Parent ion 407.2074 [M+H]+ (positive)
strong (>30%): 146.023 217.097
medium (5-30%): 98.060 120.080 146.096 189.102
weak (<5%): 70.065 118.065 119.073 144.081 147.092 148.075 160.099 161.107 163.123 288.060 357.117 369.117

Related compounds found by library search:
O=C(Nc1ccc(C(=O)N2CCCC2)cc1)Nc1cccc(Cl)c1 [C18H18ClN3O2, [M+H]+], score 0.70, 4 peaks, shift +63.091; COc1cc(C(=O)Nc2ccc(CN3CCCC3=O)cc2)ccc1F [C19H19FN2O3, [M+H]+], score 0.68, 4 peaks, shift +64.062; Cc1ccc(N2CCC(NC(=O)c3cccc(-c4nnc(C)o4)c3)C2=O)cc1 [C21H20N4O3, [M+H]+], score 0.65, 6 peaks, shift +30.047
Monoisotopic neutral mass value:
406.2005
Candidate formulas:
C23H26N4O3 (-0.9 ppm), C22H30O7 (+2.4 ppm), C18H34F4OS2 (+3.5 ppm), C17H31ClN4O5 (+4.5 ppm), C21H31N2O4P (-5.0 ppm); 49 CHNOPSFCl formulas within 5 ppm
Which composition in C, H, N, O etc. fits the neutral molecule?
C23H26N4O3
Instrument:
Orbitrap ID-X
CE:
NCE 45
